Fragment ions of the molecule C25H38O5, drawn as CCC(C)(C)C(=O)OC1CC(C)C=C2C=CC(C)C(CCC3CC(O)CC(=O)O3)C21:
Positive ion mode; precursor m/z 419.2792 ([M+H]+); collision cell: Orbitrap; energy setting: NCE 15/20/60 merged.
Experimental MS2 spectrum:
131.0854 → 22
143.0854 → 49
145.1011 → 22
159.1167 → 22
173.1325 → 40
199.1481 → 100
201.1639 → 21
225.1639 → 52
243.1745 → 61
267.1745 → 38
285.1851 → 91
303.1957 → 26
